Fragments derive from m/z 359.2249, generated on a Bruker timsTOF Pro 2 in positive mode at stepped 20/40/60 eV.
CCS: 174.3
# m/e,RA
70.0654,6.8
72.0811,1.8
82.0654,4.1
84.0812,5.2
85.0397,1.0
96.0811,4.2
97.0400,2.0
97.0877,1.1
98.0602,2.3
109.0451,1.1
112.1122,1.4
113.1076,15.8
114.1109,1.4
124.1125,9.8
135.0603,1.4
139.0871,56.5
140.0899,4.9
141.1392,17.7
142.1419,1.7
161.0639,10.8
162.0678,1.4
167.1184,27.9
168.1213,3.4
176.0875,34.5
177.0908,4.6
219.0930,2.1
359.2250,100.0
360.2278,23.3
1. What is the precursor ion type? [M+H]+
2. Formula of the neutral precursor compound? C20H27FN4O
3. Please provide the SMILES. Cn1cc(CCNC(=O)N2CCC(N3CCCC3)C2)c2ccc(F)cc21
